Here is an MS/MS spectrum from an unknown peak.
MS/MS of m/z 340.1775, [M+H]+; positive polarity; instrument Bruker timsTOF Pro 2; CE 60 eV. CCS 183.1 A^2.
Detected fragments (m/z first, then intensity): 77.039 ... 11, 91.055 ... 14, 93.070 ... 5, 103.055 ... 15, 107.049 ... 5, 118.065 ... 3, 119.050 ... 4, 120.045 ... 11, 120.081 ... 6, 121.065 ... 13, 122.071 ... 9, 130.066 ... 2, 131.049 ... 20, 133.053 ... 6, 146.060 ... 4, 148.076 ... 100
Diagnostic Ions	91.055 = benzyl/tropylium, 77.039 = phenyl
Formula	C18H21N5O2
Rdbe	11
Smiles	O=C(C1NCCOc2ccccc21)N1CCN(c2ncccn2)CC1
